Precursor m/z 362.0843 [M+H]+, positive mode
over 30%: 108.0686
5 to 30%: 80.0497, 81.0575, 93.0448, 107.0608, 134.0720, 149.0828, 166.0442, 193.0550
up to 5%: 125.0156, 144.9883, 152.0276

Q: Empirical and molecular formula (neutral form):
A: C16H16ClN5OS
Q: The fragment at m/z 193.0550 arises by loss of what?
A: C8H8ClNO
Q: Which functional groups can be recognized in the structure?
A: amide; thioether; benzene ring; pyrimidine; aryl chloride
Q: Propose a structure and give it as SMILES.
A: Cc1cc(C)n2c(SCC(=O)Nc3ccc(C)c(Cl)c3)nnc2n1
Q: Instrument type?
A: Bruker timsTOF Pro 2
Q: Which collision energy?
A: 60 eV
Q: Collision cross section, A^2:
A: 189.2
